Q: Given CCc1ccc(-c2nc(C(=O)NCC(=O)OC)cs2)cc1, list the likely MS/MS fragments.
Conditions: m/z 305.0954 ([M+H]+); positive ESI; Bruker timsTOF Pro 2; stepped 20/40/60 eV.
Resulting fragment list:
116.050 : 96
144.081 : 101
160.022 : 71 (C9H6NS+)
188.054 : 309 (C11H10NS+)
216.049 : 999 (C12H10NOS+)
245.075 : 256 (C13H13N2OS+)
259.091 : 61 (C14H15N2OS+)
305.096 : 161 (C15H17N2O3S+)
